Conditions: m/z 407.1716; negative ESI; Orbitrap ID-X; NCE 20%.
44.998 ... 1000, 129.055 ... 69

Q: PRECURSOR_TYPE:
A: [M+HCOO]-
Q: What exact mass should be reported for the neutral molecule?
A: 362.1729
Q: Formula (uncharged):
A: C20H26O6
Q: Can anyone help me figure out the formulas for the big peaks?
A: 129.055 C6H9O3-, 44.998 CHO2-
Q: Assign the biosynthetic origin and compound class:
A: Terpenoids; Diterpenoids; Colensane and Clerodane diterpenoids
Q: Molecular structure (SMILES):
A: C(O)C12C(CO)=CCCC1C1(CC(c3ccoc3)OC1=O)C(C)CC2O
Q: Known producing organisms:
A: Teucrium resupinatum, Teucrium polium, Teucrium botrys and 2 more
